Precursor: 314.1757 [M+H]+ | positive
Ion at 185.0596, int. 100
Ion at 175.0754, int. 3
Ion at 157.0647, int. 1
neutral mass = 313.1678
candidate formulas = C14H26F3NOS (-0.9 ppm), C11H25ClFN5O2 (+1.1 ppm), C10H25FN5O3P (+1.7 ppm), C19H23NO3 (+2.0 ppm); 13 CHNOPSFCl formulas within 5 ppm
formula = C19H23NO3
fragments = 185.0596 C12H9O2+
smiles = COCC1CCN(C(=O)c2ccc3ccc(OC)cc3c2)CC1
instrument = Orbitrap ID-X
collision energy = NCE 30
